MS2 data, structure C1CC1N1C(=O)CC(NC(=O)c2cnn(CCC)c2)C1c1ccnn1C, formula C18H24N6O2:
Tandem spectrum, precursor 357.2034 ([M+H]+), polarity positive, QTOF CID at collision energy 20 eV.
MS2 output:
data = {95.025: (5, "C4H3N2O+"), 137.071: (100, "C7H9N2O+"), 154.098: (8, "C7H12N3O+"), 176.119: (11, "C10H14N3+"), 203.130: (4, "C11H15N4+"), 204.114: (59, "C11H14N3O+"), 258.136: (4, "C13H16N5O+"), 272.152: (5, "C14H18N5O+"), 275.151: (14, "C14H19N4O2+"), 300.146: (55, "C15H18N5O2+"), 339.193: (5, "C18H23N6O+"), 357.204: (47, "C18H25N6O2+")}
Collision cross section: 195.9
